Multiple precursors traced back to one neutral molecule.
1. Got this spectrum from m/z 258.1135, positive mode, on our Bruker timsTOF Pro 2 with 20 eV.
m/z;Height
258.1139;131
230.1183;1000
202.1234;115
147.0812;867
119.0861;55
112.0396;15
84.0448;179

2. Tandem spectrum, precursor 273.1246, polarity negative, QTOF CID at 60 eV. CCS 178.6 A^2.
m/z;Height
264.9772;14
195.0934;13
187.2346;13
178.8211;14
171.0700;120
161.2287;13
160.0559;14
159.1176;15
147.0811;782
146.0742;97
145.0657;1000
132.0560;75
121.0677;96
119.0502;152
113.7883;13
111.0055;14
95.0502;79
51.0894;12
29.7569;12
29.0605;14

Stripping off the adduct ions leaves 274.1328 from 258.1135 as [M+H-NH3]+; 274.1319 from 273.1246 as [M-H]-.
Question: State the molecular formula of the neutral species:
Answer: C15H18N2O3
Question: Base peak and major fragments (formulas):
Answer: from the [M+H-NH3]+ precursor, 230.1183 C14H16NO2+, 202.1234 C13H16NO+, 147.0812 C10H11O+, 119.0861 C9H11+, 84.0448 C4H6NO+
Question: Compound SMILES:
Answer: Cc1cc2c(cc1C)C(C(=O)NC1(C(N)=O)CC1)CO2
